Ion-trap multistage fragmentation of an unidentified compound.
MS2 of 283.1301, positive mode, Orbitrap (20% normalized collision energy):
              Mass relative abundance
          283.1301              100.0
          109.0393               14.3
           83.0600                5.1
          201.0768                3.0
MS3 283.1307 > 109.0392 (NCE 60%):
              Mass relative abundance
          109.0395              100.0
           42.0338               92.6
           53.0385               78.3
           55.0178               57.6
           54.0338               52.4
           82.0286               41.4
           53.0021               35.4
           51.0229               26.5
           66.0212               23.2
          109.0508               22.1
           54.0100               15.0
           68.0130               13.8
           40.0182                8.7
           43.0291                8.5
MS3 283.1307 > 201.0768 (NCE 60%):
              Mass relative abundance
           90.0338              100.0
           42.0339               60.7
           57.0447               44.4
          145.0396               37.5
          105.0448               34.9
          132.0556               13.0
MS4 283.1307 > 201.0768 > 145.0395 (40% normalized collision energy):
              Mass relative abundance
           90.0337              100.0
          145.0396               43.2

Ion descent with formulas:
C14H15N6O+ -(C9H10N4)-> C5H5N2O+
C14H15N6O+ -(C4H6N2)-> C10H9N4O+ -(C2H4N2)-> C8H5N2O+
ADDUCT: [M+H]+
FORMULA: C14H14N6O
SMILES: Cc1nc(-c2cccc(NC(=O)c3cnn(C)c3)c2)n[nH]1
